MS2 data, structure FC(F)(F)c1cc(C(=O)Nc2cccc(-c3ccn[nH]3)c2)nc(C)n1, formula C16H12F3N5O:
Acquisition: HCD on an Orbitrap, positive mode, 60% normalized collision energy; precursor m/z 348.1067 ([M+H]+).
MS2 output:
- ABUNDANT (30-100%): 116.049 / 143.060 / 161.032
- LESS ABUNDANT (5-30%): 89.038 / 134.060 / 142.052 / 144.055 / 159.079 / 186.066 / 330.096
- LOW ABUNDANCE (0-5%): 130.065 / 131.060 / 135.055 / 163.048 / 260.093 / 261.101
